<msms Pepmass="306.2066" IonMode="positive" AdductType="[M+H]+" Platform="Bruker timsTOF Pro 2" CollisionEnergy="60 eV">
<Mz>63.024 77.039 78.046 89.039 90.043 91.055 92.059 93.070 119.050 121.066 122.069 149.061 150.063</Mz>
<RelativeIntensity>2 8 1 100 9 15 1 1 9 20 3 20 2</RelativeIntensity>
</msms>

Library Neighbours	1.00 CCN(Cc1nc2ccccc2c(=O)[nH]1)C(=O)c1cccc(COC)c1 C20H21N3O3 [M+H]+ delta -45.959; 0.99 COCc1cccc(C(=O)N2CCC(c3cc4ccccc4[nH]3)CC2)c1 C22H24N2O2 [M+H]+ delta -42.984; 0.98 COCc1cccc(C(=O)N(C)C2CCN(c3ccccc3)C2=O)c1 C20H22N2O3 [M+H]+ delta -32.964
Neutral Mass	305.1991
Formula	C18H27NO3
Fragments	149.061 C9H9O2+; 121.066 C8H9O+; 119.050 C8H7O+; 91.055 C7H7+; 89.039 C7H5+
Smiles	COCc1cccc(C(=O)NCCOC2CCCCC2C)c1
